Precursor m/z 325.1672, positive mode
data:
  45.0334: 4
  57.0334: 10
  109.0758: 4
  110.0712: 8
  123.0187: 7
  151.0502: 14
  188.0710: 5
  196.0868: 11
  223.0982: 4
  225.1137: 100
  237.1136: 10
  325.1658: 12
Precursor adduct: [M+H]+. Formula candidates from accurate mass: C15H21FN4O3 (+0.5 ppm), C16H25N2O3P (-1.1 ppm), C17H25ClN2O2 (-1.6 ppm), C9H22FN8O2P (+3.7 ppm), C10H25ClN8S (-3.8 ppm); 16 CHNOPSFCl formulas within 5 ppm. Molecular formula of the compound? C17H25ClN2O2. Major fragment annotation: 225.1137 C12H18ClN2+, 188.0710 C11H10NO2+, 57.0334 C3H5O+. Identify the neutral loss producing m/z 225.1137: C5H8O2. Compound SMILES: CC(C)CNC(=O)N1CCC(C(O)c2ccc(Cl)cc2)CC1. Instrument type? Orbitrap ID-X. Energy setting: 45% (normalized).
